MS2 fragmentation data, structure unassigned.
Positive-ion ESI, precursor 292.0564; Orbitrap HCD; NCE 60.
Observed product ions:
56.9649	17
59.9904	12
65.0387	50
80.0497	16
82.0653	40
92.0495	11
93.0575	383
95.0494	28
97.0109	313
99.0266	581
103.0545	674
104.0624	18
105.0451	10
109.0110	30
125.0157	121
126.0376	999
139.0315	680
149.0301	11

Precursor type [M+H-H2O]+; M(neutral) = 292.0564 + 17.0033 = 309.0597 Da.
Got 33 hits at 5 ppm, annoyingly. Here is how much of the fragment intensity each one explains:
C11H17FNO4PS -1.0 ppm, 99%
C12H17ClFNO3S -1.6 ppm, 99%
C15H16ClNO2S +2.1 ppm, 99%
C14H16NO3PS +2.7 ppm, 99%
Explained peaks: C15H16ClNO2S ties C14H16NO3PS. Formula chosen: C15H16ClNO2S (+2.1 ppm, RDBE 8).
Can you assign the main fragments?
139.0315 C8H8Cl+, loss of C7H7NOS
126.0376 C6H8NS+, loss of C9H7ClO
103.0545 C8H7+, loss of C7H8ClNOS
99.0266 C5H7S+, loss of C10H8ClNO
97.0109 C5H5S+, loss of C10H10ClNO
Note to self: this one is C(O)(CNC(=O)CCc1cccc(Cl)c1)c1cccs1, C15H16ClNO2S.
